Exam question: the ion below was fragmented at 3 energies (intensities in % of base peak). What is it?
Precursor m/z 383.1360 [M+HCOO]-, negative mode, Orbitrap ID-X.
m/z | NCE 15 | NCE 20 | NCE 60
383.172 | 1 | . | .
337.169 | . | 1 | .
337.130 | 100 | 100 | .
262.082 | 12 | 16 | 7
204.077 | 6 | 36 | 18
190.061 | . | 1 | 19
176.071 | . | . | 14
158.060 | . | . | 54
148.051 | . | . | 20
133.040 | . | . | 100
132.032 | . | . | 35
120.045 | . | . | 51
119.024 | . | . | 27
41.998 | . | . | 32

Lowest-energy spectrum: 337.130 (C18H17N4O3-) on top. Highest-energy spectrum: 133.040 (C7H5N2O-) on top.
Fragments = 337.130 C18H17N4O3-; 190.061 C9H8N3O2-; 148.051 C7H6N3O-; 133.040 C7H5N2O-; 132.032 C7H4N2O-; 120.045 C7H6NO-; 119.024 C6H3N2O-; 41.998 CNO-
Formula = C18H18N4O3
Smiles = CCc1nnc(-c2ccc(=O)n(CC(=O)Nc3ccc(C)cc3)c2)o1
Name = 2-[5-(5-ETHYL-1,3,4-OXADIAZOL-2-YL)-2-OXO-1,2-DIHYDROPYRIDIN-1-YL]-N-(4-METHYLPHENYL)ACETAMIDE
